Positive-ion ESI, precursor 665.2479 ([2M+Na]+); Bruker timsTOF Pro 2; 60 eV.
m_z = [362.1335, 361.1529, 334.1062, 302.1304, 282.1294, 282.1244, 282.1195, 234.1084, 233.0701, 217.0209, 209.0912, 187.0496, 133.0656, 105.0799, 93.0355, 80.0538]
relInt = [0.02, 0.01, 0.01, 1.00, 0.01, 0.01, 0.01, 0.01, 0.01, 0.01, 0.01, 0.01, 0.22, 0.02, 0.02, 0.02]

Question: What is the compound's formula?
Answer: C16H17F2N3O2
Question: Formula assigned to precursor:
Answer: C32H34F4N6NaO4+
Question: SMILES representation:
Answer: Cc1nnc(-c2ccc(C(=O)N3CCCCC3C(F)F)cc2)o1
